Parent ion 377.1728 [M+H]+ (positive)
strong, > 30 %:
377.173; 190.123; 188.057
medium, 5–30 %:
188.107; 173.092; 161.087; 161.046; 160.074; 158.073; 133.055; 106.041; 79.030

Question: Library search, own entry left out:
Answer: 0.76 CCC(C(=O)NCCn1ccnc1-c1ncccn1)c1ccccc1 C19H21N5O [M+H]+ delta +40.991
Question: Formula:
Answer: C20H20N6O2
Question: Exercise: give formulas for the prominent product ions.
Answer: 190.123 C12H16NO+; 188.107 C12H14NO+; 188.057 C8H6N5O+; 79.030 C4H3N2+
Question: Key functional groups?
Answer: methoxy; urea; benzene ring; pyrazole; pyrimidine
Question: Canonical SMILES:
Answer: COc1ccc2c(c1)C1(CC1)CN(C(=O)Nc1cnn(-c3ncccn3)c1)C2
Question: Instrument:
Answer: Bruker timsTOF Pro 2
Question: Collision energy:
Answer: 20/40/60 eV combined
Question: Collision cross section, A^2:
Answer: 199.8
